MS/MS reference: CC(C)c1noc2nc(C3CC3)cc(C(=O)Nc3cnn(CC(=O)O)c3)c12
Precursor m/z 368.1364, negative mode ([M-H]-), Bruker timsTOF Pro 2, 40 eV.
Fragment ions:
90.033 -> I=6, 102.034 -> I=8, 103.042 -> I=6, 122.035 -> I=5, 132.045 -> I=100, 134.061 -> I=8, 158.048 -> I=5, 159.056 -> I=40, 182.037 -> I=9, 183.056 -> I=81, 198.068 -> I=9, 201.103 -> I=20, 217.097 -> I=10, 226.062 -> I=69, 227.083 -> I=5, 229.098 -> I=37, 253.073 -> I=24, 268.109 -> I=15, 280.082 -> I=33, 297.133 -> I=5
CCS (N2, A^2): 204.2
